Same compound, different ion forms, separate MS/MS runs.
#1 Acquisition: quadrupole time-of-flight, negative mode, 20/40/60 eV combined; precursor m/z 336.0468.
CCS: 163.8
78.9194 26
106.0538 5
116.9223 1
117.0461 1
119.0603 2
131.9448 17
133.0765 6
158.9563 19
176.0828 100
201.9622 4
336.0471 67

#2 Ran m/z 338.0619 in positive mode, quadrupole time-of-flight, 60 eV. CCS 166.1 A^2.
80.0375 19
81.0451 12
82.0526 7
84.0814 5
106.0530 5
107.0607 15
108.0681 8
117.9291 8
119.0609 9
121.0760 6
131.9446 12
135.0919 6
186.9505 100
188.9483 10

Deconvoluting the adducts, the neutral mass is 337.0541 from 336.0468 as [M-H]-; 337.0546 from 338.0619 as [M+H]+.
formula	C13H16BrN5O
fragments	from the [M+H]+ precursor, 186.9505 C5H4BrN2O+; 119.0609 C7H7N2+; 107.0607 C6H7N2+; 81.0451 C4H5N2+; 80.0375 C4H4N2+
smiles	Cn1ncc(Br)c1C(=O)N1CCCCC1c1ncc[nH]1
